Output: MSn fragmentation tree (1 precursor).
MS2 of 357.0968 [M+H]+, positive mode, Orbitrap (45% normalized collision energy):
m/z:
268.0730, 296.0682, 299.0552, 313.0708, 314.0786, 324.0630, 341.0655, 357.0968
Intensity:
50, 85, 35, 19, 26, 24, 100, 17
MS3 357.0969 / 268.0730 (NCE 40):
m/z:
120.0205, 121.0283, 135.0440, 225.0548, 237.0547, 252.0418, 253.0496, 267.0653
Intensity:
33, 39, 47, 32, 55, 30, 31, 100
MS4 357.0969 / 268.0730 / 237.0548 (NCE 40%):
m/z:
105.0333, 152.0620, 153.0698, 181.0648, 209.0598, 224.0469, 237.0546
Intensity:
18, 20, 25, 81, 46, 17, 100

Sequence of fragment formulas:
C19H17O7+, minus C3H5O3 gives C16H12O4+, minus CH3O gives C15H9O3+
{"formula": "C19H16O7", "smiles": "c1(-c2ccc(OC)cc2)oc2cc3c(c(OC)c2c(=O)c1OC)OCO3"}
